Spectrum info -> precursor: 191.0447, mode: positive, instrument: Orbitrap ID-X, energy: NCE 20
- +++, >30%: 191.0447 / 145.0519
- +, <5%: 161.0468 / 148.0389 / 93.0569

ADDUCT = [M+H]+
FORMULA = C9H6N2O3
PRECURSOR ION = C9H7N2O3+
SMILES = O=[N+]([O-])c1ccc(O)c2ncccc12
NAME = Nitroxoline
